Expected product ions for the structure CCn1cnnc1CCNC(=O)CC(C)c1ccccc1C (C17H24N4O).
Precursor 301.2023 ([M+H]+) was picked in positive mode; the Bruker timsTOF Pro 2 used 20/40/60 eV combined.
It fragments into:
peak_list = [(141.114, 999, "C6H13N4+"), (124.088, 479, "C6H10N3+"), (301.203, 477, "C17H25N4O+"), (112.088, 270, "C5H10N3+"), (96.057, 204, "C4H6N3+"), (119.086, 188, "C9H11+"), (84.057, 69, "C3H6N3+"), (283.192, 56, "C17H23N4+"), (91.055, 50, "C7H7+"), (117.071, 37, "C9H9+")]
